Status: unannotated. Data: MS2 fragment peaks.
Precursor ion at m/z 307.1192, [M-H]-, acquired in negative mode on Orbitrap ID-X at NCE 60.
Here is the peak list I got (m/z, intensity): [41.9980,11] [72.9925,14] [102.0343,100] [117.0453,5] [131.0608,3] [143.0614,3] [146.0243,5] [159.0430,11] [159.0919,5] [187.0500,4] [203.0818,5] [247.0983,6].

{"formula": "C17H16N4O2", "smiles": "CN(C)c1cccc(C(=O)Nc2cc(-c3cccnc3)no2)c1", "name": "3-(DIMETHYLAMINO)-N-[3-(PYRIDIN-3-YL)-1,2-OXAZOL-5-YL]BENZAMIDE"}
